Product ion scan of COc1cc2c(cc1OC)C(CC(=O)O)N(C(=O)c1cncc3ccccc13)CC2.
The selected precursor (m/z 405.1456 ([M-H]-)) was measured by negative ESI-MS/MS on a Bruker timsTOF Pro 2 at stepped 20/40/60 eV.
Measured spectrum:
405.148 29 C23H21N2O5-
361.157 100 C22H21N2O3-
162.069 20 C10H10O2-
147.045 44 C9H7O2-
146.036 3 C9H6O2-
128.051 55 C9H6N-
101.039 2 C8H5-
Collision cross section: 199.6
